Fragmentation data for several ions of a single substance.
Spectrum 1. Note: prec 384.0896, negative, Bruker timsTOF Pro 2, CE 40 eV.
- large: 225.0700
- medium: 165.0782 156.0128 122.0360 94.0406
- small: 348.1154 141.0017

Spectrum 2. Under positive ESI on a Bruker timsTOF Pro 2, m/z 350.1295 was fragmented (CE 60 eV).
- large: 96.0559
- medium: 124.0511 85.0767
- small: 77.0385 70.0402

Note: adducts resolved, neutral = 349.1202 from 384.0896 as [M+Cl]-; 349.1222 from 350.1295 as [M+H]+.
1. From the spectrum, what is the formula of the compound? C15H19N5O3S
2. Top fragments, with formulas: from the [M+H]+ precursor, 124.0511 C5H6N3O+; 96.0559 C4H6N3+; 85.0767 C4H9N2+
3. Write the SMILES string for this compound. O=C(CCc1nnc[nH]1)N1CCN(S(=O)(=O)c2ccccc2)CC1
